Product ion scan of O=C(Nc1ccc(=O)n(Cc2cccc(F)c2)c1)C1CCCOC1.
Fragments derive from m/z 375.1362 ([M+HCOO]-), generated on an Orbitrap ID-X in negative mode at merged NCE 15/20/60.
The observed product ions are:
strong (>30%): 135.020 329.131
medium (5-30%): 220.086 108.033
weak (<5%): 44.998
